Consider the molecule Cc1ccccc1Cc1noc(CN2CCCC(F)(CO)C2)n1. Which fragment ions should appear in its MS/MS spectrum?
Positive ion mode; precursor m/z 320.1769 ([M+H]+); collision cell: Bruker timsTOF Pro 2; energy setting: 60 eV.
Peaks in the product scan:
strong (>30%): 96.081 [C6H10N+] 98.097 [C6H12N+] 126.092 [C7H12NO+] 128.087 [C7H11FN+] 146.098 [C7H13FNO+]
medium (5-30%): 76.057 [C3H7FN+] 88.057 [C4H7FN+] 116.087 [C6H11FN+]
